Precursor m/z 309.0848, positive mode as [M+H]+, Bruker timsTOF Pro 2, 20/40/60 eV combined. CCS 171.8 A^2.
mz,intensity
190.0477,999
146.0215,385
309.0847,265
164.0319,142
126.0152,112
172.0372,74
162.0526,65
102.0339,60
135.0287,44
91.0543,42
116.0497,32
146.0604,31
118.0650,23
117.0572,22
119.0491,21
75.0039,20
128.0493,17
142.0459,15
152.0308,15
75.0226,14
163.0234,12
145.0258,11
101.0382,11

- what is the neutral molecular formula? C15H11F3N2O2
- Structure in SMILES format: N#Cc1ccc(OCCn2cc(C(F)(F)F)ccc2=O)cc1
